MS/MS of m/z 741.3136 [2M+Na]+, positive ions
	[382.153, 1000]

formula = C22H21N3O2
instrument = Bruker timsTOF Pro 2
collision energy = 40 eV
ccs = 286.4
